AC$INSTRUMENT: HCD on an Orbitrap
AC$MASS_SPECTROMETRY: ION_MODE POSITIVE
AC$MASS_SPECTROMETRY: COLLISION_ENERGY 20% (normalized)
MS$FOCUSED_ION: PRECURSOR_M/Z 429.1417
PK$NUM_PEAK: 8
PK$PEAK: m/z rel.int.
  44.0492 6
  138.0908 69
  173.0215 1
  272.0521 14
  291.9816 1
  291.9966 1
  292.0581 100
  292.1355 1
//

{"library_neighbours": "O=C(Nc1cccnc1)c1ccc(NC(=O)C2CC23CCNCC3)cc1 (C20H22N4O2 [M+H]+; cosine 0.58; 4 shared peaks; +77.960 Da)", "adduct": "[M+H]+", "formula": "C23H19F3N2O3", "fragments": "292.0581 C15H9F3NO2+, 272.0521 C15H8F2NO2+, 138.0908 C8H12NO+, 44.0492 C2H6N+", "rdbe": "14", "smiles": "O=C(NCCOc1ccccc1)c1ccccc1NC(=O)c1ccccc1C(F)(F)F"}
